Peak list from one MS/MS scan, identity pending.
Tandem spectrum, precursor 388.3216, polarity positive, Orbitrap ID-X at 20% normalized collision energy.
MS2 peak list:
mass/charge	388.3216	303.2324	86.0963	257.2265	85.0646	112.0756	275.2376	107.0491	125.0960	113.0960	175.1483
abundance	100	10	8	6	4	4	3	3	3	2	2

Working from [M+H-H2O]+: M = 388.3216 + 17.0033 = 405.3249 Da.
Tolerance 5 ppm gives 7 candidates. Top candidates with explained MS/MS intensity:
C18H43N7OS -0.2 ppm, 39%
C22H44FNO4 -1.4 ppm, 46%
C25H43NO3 +1.5 ppm, 100%
C20H44ClN5O +3.6 ppm, 46%
C19H44N5O2P +4.0 ppm, 68%
Fragment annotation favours C25H43NO3, with a +1.5 ppm error and RDBE of 5.
MS2 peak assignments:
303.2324 C20H31O2+, loss of piperidine (C5H11N)
275.2376 C19H31O+, loss of C6H11NO
257.2265 C19H29+, loss of C6H13NO2
112.0756 C6H10NO+, loss of C19H32O
107.0491 C7H7O+, loss of C18H35NO
86.0963 C5H12N+, loss of C20H30O2
85.0646 C5H9O+, loss of C20H33NO
Fragment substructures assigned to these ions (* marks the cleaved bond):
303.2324 *OC(C=CCCCCC)CCCCCCCC=CC=CC(*)=O
275.2376 *C=CC=CCCCCCCCC(C=CCCCCC)O*
257.2265 *C=CC=CCCCCCCCC(*)C=CCCCCC
112.0756 *C(=O)N1CCCCC1
So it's C1CCCN(C(=O)C=CC=CCCCCCCCC(C=CCCCCC)OO)C1, which fits C25H43NO3.
